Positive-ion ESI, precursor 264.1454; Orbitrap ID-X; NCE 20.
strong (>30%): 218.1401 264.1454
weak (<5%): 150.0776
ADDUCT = [M+H]+
CANDIDATE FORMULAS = C12H17N5O2 (-0.4 ppm), C7H18ClN9 (+2.9 ppm), C11H21NO6 (+4.7 ppm), C9H18FN5O3 (-4.7 ppm); 6 CHNOPSFCl formulas within 5 ppm
FORMULA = C12H17N5O2
FRAGMENTS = 218.1401 C11H16N5+
SMILES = c1(NC(CCCC)C(=O)O)cc(C)nc2ncnn12
